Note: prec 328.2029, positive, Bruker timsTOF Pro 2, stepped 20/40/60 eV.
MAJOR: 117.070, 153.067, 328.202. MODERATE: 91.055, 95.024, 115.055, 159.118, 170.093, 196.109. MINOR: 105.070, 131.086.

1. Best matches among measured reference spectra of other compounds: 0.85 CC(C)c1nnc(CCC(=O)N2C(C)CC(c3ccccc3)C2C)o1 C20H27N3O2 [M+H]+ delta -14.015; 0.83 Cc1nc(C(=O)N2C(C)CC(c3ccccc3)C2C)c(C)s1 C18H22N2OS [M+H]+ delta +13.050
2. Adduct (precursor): [M+H]+
3. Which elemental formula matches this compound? C19H25N3O2
4. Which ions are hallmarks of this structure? 91.055 = benzyl/tropylium
5. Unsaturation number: 9
6. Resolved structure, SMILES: COCCn1ccc(C(=O)N2C(C)CC(c3ccccc3)C2C)n1
